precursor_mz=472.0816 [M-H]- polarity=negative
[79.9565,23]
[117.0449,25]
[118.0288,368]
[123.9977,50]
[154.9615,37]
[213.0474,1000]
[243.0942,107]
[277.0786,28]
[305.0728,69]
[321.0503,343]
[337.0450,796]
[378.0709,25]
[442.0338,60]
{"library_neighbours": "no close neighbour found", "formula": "C22H23N3O3S3", "fragments": "442.0338 C20H16N3O3S3-", "class": "Benzenoids > Benzene and substituted derivatives > Benzenesulfonamides", "groups": "amide; aniline nitrogen; sulfonamide; benzene ring", "smiles": "c1(=Nc2ccc(S(=O)(=O)NC(C)=O)cc2)ssc2c1-c1cc(C)ccc1N(C)C2(C)C", "instrument": "Orbitrap ID-X", "collision_energy": "NCE 60%"}
